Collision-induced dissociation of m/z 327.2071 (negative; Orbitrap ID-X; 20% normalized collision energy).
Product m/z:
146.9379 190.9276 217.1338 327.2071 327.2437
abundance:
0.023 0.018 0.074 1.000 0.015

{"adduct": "[M-H]-", "candidate_formulas": "C20H28N2O2 (-2.1 ppm), C11H30FN6O2P (-2.5 ppm), C13H28N8S (-4.2 ppm); 10 CHNOPSFCl formulas within 5 ppm", "formula": "C20H28N2O2", "fragments": "217.1338 C13H17N2O-", "smiles": "O=C(Nc1ccccc1NC(=O)C1CCCCC1)C1CCCCC1", "name": "N-{2-[(cyclohexylcarbonyl)amino]phenyl}cyclohexanecarboxamide"}
